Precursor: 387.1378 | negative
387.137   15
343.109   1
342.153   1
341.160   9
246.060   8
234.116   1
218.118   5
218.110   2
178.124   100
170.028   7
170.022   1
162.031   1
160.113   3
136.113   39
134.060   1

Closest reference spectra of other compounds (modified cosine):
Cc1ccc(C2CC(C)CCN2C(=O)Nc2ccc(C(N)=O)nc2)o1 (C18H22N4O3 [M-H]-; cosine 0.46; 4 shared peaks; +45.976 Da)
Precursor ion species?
[M-H]-
So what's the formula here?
C20H24N2O4S
Ion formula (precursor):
C20H23N2O4S-
Name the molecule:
N-benzyl-3-(2,6-dimethylmorpholine-4-carbonyl)benzene-1-sulfonamide
SMILES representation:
CC1CN(C(=O)c2cccc(S(=O)(=O)NCc3ccccc3)c2)CC(C)O1
Instrument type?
Bruker timsTOF Pro 2
CE:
40 eV
Collision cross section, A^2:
198.1
